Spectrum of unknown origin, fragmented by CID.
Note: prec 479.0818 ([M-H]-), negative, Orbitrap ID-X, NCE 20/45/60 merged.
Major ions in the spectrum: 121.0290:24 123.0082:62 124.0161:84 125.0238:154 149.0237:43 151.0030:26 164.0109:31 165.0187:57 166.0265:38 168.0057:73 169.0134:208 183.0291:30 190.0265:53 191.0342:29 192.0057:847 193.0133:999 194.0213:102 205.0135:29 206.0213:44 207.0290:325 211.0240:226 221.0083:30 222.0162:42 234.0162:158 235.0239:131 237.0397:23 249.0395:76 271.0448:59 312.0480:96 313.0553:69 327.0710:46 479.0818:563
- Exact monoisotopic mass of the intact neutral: 480.0904
- Precursor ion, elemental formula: C21H19O13-
- Major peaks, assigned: 235.0239 C11H7O6-, 234.0162 C11H6O6-, 211.0240 C9H7O6-, 207.0290 C10H7O5-, 193.0133 C9H5O5-, 192.0057 C9H4O5-, 169.0134 C7H5O5-, 125.0238 C6H5O3-
- Propose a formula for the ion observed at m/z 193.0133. C9H5O5-
- What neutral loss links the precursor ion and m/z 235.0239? C10H12O7
- Are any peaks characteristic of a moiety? 169.0134 = gallate
- Suggest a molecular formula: C21H20O13
- DBE: 12
- Class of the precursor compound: Benzene and substituted derivatives
- Biosynthetic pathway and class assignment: Shikimates and Phenylpropanoids > Coumarins > Isocoumarins
- Substructure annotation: ester; lactone; phenol; alcohol; methoxy; benzene ring
- Inferred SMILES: COc1c(O)cc2c(c1O)C1OC(COC(=O)c3cc(O)c(O)c(O)c3)C(O)C(O)C1OC2=O
- Name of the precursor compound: 11-o-Galloylbergenin
